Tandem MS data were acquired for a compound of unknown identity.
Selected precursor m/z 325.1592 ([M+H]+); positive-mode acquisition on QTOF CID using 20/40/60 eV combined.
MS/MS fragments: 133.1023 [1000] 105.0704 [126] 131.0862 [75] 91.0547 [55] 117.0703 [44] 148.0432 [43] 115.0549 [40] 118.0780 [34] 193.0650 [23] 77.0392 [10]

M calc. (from [M+H]+): 325.1592 - 1.0073 = 324.1519 Da
Taking C16H24N2O3S from the 39 candidates at 10 ppm (+3.6 ppm error, RDBE 6).
Interpretation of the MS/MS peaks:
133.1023 C10H13+, loss of C6H12N2O3S
131.0862 C10H11+, loss of C6H14N2O3S
117.0703 C9H9+, loss of C7H16N2O3S
105.0704 C8H9+, loss of C8H16N2O3S
91.0547 C7H7+, loss of C9H18N2O3S; benzyl/tropylium
Which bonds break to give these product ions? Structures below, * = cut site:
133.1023 *C(C)c1ccc(C)c(C)c1
131.0862 *C(C)c1ccc(C)c(C)c1
105.0704 *c1ccc(C)c(C)c1
Answer: N-[1-(3,4-dimethylphenyl)ethyl]-2-(1,1-dioxo-1lambda6-thiomorpholin-4-yl)acetamide; C16H24N2O3S; Cc1ccc(C(C)NC(=O)CN2CCS(=O)(=O)CC2)cc1C
Isomers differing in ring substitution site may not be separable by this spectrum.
